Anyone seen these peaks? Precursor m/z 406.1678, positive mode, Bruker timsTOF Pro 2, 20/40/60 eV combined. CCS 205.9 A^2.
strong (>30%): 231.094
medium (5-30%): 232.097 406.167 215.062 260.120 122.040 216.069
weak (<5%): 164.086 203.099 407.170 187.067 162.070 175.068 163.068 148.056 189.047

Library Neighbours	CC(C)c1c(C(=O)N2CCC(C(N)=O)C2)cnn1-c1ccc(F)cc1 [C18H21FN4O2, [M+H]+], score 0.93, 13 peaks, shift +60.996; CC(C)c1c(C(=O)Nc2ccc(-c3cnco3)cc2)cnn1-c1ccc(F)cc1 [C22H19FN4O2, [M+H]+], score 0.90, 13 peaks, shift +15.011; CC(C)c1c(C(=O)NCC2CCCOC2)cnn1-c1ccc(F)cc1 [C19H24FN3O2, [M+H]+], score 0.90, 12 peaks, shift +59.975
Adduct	[M+H]+
Formula	C22H20FN5O2
Rdbe	15
Groups	amide, benzene ring, pyrazole, aryl fluoride
Smiles	CC(C)c1c(C(=O)NCc2nc(-c3ccccc3)no2)cnn1-c1ccc(F)cc1
